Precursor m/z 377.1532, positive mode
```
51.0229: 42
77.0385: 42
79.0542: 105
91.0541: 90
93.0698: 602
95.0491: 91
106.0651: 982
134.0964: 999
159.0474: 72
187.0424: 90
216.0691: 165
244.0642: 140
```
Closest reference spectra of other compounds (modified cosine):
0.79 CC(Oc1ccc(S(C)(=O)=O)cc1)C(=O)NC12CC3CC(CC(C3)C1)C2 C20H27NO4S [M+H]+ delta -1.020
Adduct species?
[M+H]+
Predicted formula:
C19H24N2O4S
Characteristic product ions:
91.0541 = benzyl/tropylium; 77.0385 = phenyl
Structure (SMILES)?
O=C(NCC(=O)N1CCCc2ccccc21)C1CC12CCS(=O)(=O)CC2
Which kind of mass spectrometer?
Orbitrap ID-X, MSn scans merged into one pseudo-MS2
Which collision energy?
stepped or merged NCE 15/20/40/60
